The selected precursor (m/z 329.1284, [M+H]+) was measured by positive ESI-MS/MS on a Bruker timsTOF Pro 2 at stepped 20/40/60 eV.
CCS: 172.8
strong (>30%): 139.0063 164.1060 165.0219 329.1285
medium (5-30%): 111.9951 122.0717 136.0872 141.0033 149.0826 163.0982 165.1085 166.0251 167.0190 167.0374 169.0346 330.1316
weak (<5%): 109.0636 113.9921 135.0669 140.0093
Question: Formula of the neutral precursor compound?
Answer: C16H17ClN6
Question: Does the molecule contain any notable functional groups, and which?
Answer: tertiary amine, pyridine, imidazole, aryl chloride
Question: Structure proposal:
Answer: c12nnc(C3CC3)n1CCN(Cc1cn3cc(Cl)ccc3n1)C2
